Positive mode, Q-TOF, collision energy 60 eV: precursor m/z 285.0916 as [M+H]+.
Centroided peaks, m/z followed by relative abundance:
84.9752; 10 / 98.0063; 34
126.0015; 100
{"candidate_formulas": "C9H17FN2O5S (+0.4 ppm), C11H21ClO4S (-2.1 ppm), C12H16N2O4S (+4.4 ppm), C9H20N2O4S2 (-7.5 ppm); 40 CHNOPSFCl formulas within 10 ppm", "formula": "C12H16N2O4S", "fragments": "126.0015 C5H4NOS+; 98.0063 C4H4NS+", "smiles": "Cc1nc(C(=O)N(CC(=O)O)C2CCOCC2)cs1", "name": "2-[1-(2-methyl-1,3-thiazol-4-yl)-N-(oxan-4-yl)formamido]acetic acid"}
